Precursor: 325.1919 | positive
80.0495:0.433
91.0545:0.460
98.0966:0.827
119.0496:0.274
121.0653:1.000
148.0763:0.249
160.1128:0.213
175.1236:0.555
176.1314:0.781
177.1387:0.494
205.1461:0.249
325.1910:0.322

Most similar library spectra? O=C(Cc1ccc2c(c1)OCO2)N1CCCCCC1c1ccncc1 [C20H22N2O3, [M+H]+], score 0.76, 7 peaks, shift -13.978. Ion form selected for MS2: [M+H]+. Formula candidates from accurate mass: C13H24N8S (+0.5 ppm), C20H24N2O2 (+2.6 ppm), C10H28N8S2 (-9.9 ppm); 28 CHNOPSFCl formulas within 10 ppm. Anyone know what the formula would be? C20H24N2O2. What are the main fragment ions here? 177.1387 C11H17N2+, 176.1314 C11H16N2+, 175.1236 C11H15N2+, 121.0653 C8H9O+, 98.0966 C6H12N+. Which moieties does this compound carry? amide, methoxy, benzene ring, pyridine. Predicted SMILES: COc1ccccc1CC(=O)N1CCCCCC1c1ccncc1. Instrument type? Bruker timsTOF Pro 2. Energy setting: 40 eV. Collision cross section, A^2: 178.8.
